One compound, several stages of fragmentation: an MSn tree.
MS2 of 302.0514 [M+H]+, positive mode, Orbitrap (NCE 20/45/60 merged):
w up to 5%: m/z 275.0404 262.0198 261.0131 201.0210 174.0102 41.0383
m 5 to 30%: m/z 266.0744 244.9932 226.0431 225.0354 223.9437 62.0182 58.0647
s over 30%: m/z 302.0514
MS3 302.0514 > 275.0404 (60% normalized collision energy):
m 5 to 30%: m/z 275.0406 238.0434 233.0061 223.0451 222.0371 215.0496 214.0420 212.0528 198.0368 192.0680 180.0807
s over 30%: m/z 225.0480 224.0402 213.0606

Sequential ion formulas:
C15H13ClN3S+ -(CHN)-> C14H12ClN2S+
Question: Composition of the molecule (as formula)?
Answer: C15H12ClN3S
Question: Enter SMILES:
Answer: Clc1ccccc1-c1csc2ncnc(NC3CC3)c12
